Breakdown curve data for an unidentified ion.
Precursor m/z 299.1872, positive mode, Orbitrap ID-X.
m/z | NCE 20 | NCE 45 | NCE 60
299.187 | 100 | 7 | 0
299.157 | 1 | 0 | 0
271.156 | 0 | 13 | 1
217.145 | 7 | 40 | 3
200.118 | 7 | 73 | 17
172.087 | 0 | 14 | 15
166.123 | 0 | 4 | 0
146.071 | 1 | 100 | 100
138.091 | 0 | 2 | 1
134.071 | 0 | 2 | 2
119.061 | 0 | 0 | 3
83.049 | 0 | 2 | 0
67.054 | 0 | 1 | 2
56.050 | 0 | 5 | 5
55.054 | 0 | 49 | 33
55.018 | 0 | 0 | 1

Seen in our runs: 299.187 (C17H23N4O+) tops the low-energy scan, 146.071 (C8H8N3+) tops the high-energy scan.
{"adduct": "[M+H]+", "fragments": "271.156 C15H19N4O+, 217.145 C12H17N4+, 200.118 C12H14N3+, 172.087 C10H10N3+, 146.071 C8H8N3+, 55.054 C4H7+", "formula": "C17H22N4O", "smiles": "O=C(NC1CCN(c2nc3ccccc3[nH]2)CC1)C1CCC1"}
